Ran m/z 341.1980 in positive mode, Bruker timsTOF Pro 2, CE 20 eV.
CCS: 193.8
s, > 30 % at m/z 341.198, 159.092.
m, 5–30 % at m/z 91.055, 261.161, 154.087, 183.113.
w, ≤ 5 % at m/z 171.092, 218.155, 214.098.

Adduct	[M+H]+
Formula	C19H24N4O2
Smiles	O=C(NCc1cnn(Cc2ccccc2)c1)N1CC2(CCOCC2)C1
